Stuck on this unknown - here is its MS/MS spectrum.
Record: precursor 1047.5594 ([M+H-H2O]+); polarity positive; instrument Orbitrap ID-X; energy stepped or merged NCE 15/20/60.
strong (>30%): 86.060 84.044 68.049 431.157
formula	C50H80N8O17
smiles	CCC(C)CC(C)CCCCCCCCC(=O)NC1CC(O)C(O)NC(=O)C2C(O)CCN2C(=O)C(C(O)CC(N)=O)NC(=O)C(C(O)C(O)c2ccc(O)cc2)NC(=O)C2CC(O)CN2C(=O)C(C(C)O)NC1=O
name	Pneumocandin B0
